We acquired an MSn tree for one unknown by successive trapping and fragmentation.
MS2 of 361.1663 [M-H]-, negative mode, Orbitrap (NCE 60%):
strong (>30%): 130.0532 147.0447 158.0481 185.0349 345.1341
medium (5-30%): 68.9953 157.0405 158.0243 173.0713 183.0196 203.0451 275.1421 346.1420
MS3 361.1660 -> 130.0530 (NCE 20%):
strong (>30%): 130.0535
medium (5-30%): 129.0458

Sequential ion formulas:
C21H21N4O2- -(C13H15N2O2)-> C8H6N2-
formula	C21H22N4O2
name	Melk-ti
smiles	COc1cc(-c2cn[nH]c2)ccc1C(=O)Nc1ccc2c(c1)CCNCC2
